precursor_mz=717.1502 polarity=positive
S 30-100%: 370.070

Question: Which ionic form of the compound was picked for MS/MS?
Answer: [2M+Na]+
Question: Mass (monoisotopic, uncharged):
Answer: 347.0803
Question: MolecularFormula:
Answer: C15H16F3NO3S
Question: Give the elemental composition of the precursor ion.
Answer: C30H32F6N2NaO6S2+
Question: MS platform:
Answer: Bruker timsTOF Pro 2
Question: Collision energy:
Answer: 40 eV
Question: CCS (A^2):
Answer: 245.9
